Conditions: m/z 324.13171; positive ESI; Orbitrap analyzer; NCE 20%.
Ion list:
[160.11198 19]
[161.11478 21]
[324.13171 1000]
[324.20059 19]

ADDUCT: [M+Na]+
NEUTRAL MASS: 301.1426
CANDIDATE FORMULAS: C16H19N3O3 (-0.5 ppm), C8H21ClFN7O2 (-1.5 ppm), C13H23ClF3NO (+1.5 ppm), C10H25Cl2N5O (-3.7 ppm); 15 CHNOPSFCl formulas within 5 ppm
FORMULA: C16H19N3O3
PRECURSOR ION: C16H19N3NaO3+
RDBE: 9
SMILES: COc1ccc(NC(C)=O)cc1NC(=O)CCn1cccc1
NAME: N-[5-(acetylamino)-2-methoxyphenyl]-3-(1H-pyrrol-1-yl)propanamide
